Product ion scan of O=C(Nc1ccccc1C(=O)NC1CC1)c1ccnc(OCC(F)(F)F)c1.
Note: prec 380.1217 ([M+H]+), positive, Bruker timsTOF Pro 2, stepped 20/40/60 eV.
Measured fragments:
• 94.0298 — 3
• 130.0304 — 4
• 140.0504 — 4 C7H7FNO+
• 146.0248 — 6
• 167.0614 — 2
• 168.0663 — 5
• 195.0562 — 18
• 212.0590 — 3
• 223.0513 — 24
• 240.0541 — 4
• 303.0588 — 11 C15H9F2N2O3+
• 323.0656 — 100 C15H10F3N2O3+
• 380.1225 — 33 C18H17F3N3O3+
